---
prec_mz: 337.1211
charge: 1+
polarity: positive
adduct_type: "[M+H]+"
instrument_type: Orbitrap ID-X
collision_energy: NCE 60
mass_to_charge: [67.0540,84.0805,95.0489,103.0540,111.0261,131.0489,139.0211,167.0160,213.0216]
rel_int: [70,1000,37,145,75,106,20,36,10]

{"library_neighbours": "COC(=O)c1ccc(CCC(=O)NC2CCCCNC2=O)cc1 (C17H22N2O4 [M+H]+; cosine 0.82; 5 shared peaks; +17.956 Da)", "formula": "C16H20N2O4S", "fragments": "131.0489 C9H7O+, 103.0540 C8H7+, 84.0805 C5H10N+", "smiles": "CNC(=O)C1(NC(=O)C2Cc3ccccc3S2(=O)=O)CCCC1"}
